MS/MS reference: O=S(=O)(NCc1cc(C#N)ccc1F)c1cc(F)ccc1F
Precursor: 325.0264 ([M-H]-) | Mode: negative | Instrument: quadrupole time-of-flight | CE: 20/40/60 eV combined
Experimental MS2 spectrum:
325.026 / 1.000,
100.019 / 0.546,
120.025 / 0.365,
158.992 / 0.242,
113.020 / 0.199,
93.014 / 0.097,
176.982 / 0.091,
95.030 / 0.048,
147.036 / 0.024,
305.020 / 0.022
